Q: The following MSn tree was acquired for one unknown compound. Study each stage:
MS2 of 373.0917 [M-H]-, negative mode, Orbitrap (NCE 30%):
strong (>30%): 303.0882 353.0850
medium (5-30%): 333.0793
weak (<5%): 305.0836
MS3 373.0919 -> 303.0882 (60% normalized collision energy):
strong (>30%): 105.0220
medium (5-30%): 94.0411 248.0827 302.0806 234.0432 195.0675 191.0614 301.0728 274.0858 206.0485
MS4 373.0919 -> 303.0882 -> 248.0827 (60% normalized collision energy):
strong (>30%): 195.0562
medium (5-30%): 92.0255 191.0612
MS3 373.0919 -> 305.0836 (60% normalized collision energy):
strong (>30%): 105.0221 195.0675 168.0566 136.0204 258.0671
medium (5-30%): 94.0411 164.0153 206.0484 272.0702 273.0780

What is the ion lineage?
C18H12F3N4O2- -(CHF3)-> C17H11N4O2- -(C2HNO)-> C15H10N3O-
C18H12F3N4O2- -(CH2F2O)-> C17H10FN4O-
{"formula": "C18H13F3N4O2", "smiles": "O=C(Nc1ccc(OC(F)F)cc1F)c1cccc(Nc2ncccn2)c1"}
